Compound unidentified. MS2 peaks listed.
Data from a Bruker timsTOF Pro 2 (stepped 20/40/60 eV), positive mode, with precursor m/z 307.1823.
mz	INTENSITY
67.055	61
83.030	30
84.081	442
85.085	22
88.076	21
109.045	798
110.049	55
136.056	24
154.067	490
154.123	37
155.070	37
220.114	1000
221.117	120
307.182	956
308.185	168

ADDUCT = [M+H]+
FORMULA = C17H23FN2O2
GROUPS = amide; alcohol; tertiary amine; benzene ring; pyrrolidine; aryl fluoride
SMILES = O=C(Cc1ccc(F)cc1)NC1CCCC1N1CCC(O)C1
NAME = 2-(4-fluorophenyl)-N-[(1R,2S)-2-(3-hydroxypyrrolidin-1-yl)cyclopentyl]acetamide
